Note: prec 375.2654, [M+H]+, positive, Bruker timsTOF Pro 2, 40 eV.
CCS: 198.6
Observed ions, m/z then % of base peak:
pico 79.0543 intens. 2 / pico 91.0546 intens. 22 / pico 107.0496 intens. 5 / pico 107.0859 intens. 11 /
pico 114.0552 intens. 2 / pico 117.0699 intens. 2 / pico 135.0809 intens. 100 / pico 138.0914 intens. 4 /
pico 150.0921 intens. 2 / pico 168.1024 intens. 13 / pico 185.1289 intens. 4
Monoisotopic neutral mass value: 374.2569. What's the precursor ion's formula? C22H35N2O3+. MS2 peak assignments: 168.1024 C9H14NO2+, 135.0809 C9H11O+, 107.0859 C8H11+, 107.0496 C7H7O+, 91.0546 C7H7+. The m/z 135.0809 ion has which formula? C9H11O+. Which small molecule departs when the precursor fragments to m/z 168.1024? C13H21NO. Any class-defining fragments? 91.0546 = benzyl/tropylium. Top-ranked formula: C22H34N2O3. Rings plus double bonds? 7. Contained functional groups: urea; benzene ring; pyrrolidine. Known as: N-[1-(2-ethoxyphenyl)-3-methylbutyl]-7-oxa-2-azaspiro[4.5]decane-2-carboxamide. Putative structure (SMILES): CCOc1ccccc1C(CC(C)C)NC(=O)N1CCC2(CCCOC2)C1.
